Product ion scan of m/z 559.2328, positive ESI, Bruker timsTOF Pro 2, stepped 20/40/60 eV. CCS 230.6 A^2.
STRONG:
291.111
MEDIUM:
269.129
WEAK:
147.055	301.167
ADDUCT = [2M+Na]+
FORMULA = C16H16N2O2
FRAGMENTS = 291.111 C16H16N2NaO2+
SMILES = CCc1cccc(OCCn2cccc(C#N)c2=O)c1
